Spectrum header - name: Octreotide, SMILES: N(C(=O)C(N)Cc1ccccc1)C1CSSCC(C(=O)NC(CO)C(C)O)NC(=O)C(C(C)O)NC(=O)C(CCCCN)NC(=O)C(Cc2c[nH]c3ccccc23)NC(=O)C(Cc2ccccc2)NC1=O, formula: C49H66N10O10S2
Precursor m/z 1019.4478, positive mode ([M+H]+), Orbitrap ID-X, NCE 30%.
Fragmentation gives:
84.0804 272
120.0802 479 C8H10N+
129.1018 999
159.0916 464 C10H11N2+
258.1440 480
298.1548 255
306.1593 243
315.1819 358
334.1553 258
